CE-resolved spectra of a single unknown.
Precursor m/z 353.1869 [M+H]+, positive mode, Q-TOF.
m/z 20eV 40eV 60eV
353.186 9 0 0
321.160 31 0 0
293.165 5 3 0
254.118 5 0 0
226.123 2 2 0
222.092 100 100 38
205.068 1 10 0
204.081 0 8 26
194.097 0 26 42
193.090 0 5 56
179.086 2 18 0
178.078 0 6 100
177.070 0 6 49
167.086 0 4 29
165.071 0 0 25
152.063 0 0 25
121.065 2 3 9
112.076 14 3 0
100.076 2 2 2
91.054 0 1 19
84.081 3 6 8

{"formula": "C21H24N2O3", "smiles": "c1(CN2CCCCC2=O)cccc(NC(=O)C(OC)c2ccccc2)c1"}
